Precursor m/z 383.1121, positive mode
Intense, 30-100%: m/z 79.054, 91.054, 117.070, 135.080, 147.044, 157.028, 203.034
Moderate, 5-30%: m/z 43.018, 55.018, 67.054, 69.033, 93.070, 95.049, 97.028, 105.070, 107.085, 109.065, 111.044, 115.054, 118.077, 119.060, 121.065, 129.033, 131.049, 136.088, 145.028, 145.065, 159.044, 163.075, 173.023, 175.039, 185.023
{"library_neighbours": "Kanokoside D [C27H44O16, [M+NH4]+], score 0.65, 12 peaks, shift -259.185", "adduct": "[M+H]+", "candidate_formulas": "C21H18O7 (-1.1 ppm), C13H20ClFN4O6 (-1.9 ppm), C16H15N8O2P (-1.9 ppm), C13H21F2N4O3PS (+2.1 ppm), C11H20Cl2N8O3 (+3.4 ppm); 83 CHNOPSFCl formulas within 5 ppm", "formula": "C21H18O7", "class": "Phenylpropanoids and polyketides > Coumarins and derivatives > Furanocoumarins", "groups": "lactone; benzene ring; furan; epoxide", "smiles": "O=C1OC(CC2(C)OC2COc2c3occc3cc3ccc(=O)oc23)C=C1C", "name": "2',3'-Epoxyindicolactone", "instrument": "Orbitrap ID-X", "collision_energy": "NCE 60%"}
